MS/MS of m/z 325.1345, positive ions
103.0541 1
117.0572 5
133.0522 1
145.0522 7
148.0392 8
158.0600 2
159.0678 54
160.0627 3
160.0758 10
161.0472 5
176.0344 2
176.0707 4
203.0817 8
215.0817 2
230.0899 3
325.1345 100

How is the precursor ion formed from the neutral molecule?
[M+H]+
Exact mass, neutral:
324.1274
Formula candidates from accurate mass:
C19H17FN2O2 (-0.6 ppm), C21H21ClO (-2.7 ppm), C12H14F2N8O (+4.2 ppm), C14H20N4O3S (+5.0 ppm); 28 CHNOPSFCl formulas within 5 ppm
Composition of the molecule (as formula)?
C19H17FN2O2
Assign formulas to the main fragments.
203.0817 C11H11N2O2+, 160.0758 C10H10NO+, 159.0678 C10H9NO+
Groups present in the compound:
amide; methoxy; benzene ring; pyridine; aryl fluoride
Can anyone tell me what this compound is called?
N-[2-(4-fluorophenyl)ethyl]-6-methoxyquinoline-4-carboxamide
Candidate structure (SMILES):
COc1ccc2nccc(C(=O)NCCc3ccc(F)cc3)c2c1
Instrument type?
Orbitrap ID-X
Which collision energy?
merged NCE 15/20/60
